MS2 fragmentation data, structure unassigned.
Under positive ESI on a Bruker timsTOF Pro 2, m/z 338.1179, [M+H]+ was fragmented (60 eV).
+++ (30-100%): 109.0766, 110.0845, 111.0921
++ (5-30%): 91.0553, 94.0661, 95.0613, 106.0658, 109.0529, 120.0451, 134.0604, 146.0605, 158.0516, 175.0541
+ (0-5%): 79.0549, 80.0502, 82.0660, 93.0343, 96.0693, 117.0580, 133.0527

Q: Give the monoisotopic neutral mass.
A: 337.1096
Q: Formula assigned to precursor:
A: C15H20N3O4S+
Q: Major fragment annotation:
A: 120.0451 C7H6NO+; 111.0921 C6H11N2+; 110.0845 C6H10N2+; 109.0766 C6H9N2+; 94.0661 C6H8N+
Q: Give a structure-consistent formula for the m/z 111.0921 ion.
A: C6H11N2+
Q: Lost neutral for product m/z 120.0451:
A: C8H14N2O3S
Q: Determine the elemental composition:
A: C15H19N3O4S
Q: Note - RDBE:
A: 8
Q: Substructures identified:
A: alcohol, aniline nitrogen, sulfonamide, benzene ring, pyrazole
Q: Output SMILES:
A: Cc1nn(C)c(C)c1S(=O)(=O)N1CC(CO)Oc2ccccc21
